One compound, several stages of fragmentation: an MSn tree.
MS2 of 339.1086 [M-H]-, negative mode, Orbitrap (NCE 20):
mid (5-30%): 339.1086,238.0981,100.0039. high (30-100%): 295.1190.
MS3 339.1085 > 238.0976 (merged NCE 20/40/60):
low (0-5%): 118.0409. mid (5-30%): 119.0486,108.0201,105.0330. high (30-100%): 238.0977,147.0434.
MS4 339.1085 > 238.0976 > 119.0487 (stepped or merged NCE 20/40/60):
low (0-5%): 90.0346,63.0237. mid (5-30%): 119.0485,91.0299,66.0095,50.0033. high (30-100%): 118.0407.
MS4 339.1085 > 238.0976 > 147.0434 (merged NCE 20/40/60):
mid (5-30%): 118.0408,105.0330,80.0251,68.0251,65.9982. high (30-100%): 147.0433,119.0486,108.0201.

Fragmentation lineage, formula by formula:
C17H15N4O4- -(C3H3NO3)-> C14H12N3O- -(C8H7O)-> C6H5N3-
C17H15N4O4- -(C3H3NO3)-> C14H12N3O- -(C7H7)-> C7H5N3O-
- What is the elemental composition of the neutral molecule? C17H16N4O4
- Tentative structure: O=C(O)CNC(=O)c1c(=O)cc(CCc2ccccc2)n2[nH]cnc12
- Which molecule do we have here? Enarodustat
